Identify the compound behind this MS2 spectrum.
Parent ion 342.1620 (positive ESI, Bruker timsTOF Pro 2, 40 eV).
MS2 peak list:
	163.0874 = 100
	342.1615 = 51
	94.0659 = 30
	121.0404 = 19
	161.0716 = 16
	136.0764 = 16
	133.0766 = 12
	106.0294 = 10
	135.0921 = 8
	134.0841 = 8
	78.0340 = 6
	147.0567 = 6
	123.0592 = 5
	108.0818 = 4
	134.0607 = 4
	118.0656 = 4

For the [M+H]+ case the neutral comes to 342.1620 - 1.0073 = 341.1547 Da.
Got 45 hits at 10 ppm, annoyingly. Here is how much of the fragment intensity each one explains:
C12H20FN9S +0.2 ppm, 100%
C16H21F2N3O3 -1.1 ppm, 100%
C19H20FN3O2 +2.3 ppm, 100%
C19H23N3OS -4.3 ppm, 100%
C14H21ClFN7 +4.8 ppm, 100%
Both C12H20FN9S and C19H20FN3O2 rationalize the MS/MS pattern to the same extent, and the correct formula is C19H20FN3O2 (+2.3 ppm, RDBE 11).
Fragments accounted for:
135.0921 C8H11N2+, loss of C11H10FNO2
134.0841 C8H10N2+, loss of C11H11FNO2
133.0766 C8H9N2+, loss of C11H12FNO2
123.0592 C8H8F+, loss of C11H13N3O2
78.0340 C5H4N+, loss of C14H17FN2O2
The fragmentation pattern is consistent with O=C(c1ccc(NC2CC2)nc1)N1CCOC(c2ccc(F)cc2)C1, formula C19H20FN3O2.
